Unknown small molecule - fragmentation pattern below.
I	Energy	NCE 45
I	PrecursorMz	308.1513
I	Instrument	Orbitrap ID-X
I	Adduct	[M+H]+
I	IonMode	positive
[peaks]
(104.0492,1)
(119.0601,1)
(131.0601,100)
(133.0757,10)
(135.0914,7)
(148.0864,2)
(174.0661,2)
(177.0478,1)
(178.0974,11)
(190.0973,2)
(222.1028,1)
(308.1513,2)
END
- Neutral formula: C17H17N5O
- Structural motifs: amide, benzene ring, imidazole, pyrimidine
- Translate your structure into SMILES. Cc1cc(C(=O)NCc2nc3ccccc3[nH]2)nc(C2CC2)n1
